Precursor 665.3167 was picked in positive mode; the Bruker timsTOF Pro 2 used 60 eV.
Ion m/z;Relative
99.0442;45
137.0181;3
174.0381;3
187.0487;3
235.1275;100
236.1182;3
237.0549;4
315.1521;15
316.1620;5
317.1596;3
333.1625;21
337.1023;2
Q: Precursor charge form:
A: [2M+H]+
Q: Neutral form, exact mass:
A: 332.1558
Q: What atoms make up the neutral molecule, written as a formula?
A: C18H24N2O2S
Q: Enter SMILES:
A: CC(C)(C)C1CCc2c(sc(NC(=O)C3CCOC3)c2C#N)C1
